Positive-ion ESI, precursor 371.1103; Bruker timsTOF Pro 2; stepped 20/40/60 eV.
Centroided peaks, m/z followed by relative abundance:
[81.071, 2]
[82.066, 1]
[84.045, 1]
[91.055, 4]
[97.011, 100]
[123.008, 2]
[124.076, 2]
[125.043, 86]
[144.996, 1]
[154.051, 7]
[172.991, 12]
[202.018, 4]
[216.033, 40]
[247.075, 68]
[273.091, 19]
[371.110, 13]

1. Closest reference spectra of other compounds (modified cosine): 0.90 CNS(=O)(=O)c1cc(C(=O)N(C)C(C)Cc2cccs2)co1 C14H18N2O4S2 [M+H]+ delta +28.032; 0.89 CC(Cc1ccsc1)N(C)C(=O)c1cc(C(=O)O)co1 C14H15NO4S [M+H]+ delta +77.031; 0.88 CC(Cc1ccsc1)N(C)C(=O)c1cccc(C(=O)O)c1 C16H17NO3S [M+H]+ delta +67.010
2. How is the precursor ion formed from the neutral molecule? [M+H]+
3. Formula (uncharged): C16H22N2O4S2
4. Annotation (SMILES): Cc1oc(C(=O)N(C)C(C)Cc2ccsc2)cc1S(=O)(=O)N(C)C
5. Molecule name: 4-(dimethylsulfamoyl)-N,5-dimethyl-N-[1-(thiophen-3-yl)propan-2-yl]furan-2-carboxamide
